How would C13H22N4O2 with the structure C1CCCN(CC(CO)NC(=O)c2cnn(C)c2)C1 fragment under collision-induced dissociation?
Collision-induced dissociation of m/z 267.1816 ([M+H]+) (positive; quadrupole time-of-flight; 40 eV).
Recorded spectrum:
strong (>30%): 108.0564 [C5H6N3+] 109.0404 [C5H5N2O+] 182.0931 [C8H12N3O2+]
medium (5-30%): 98.0973 [C6H12N+] 136.0873 [C7H10N3+]
weak (<5%): 124.1124 [C8H14N+] 134.0721 [C7H8N3+]
CCS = 163.7
